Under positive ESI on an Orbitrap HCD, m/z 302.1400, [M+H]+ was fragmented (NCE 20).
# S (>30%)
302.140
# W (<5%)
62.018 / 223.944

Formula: C18H15N5
Precursor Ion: C18H16N5+
